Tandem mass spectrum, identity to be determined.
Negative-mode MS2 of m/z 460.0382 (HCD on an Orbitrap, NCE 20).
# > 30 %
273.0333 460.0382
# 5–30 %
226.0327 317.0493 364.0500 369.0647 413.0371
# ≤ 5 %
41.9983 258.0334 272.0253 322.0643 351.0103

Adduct [M-H]- -> M = 460.0382 + 1.0073 = 461.0455 Da
Mass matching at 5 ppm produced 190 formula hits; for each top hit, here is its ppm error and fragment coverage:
C13H16ClN9O4S2 -0.1 ppm, 100%
C15H13F2N5O8S +0.4 ppm, 100%
C18H15N5O6S2 -1.9 ppm, 100%
Fragment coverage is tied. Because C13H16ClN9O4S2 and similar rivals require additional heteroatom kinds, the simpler C18H15N5O6S2 is chosen (-1.9 ppm; RDBE 14).
Product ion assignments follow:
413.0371 C18H13N4O4S2-, loss of HNO2
41.9983 CNO-, loss of C17H14N4O5S2; cyanate
Compound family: Benzenoids > Benzene and substituted derivatives > Benzenesulfonamides
Name: Necrosulfonamide; Formula: C18H15N5O6S2; SMILES: COc1nccnc1NS(=O)(=O)c1ccc(NC(=O)C=Cc2ccc([N+](=O)[O-])s2)cc1
Remember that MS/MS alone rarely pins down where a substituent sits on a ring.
